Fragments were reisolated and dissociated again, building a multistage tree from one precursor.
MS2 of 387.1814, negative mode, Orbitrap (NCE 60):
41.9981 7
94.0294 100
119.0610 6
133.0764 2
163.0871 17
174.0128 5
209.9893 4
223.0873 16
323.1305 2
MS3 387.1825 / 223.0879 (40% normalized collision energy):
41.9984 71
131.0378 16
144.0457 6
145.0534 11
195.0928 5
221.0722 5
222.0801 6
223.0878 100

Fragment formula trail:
C23H23N4O2-, minus C9H12N2O gives C14H11N2O-
Which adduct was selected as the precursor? [M-H]-
Molecular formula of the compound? C23H24N4O2
Candidate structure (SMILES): Cc1ccc(Cc2ccccn2)cc1NC(=O)c1cncc(N2CCOCC2)c1
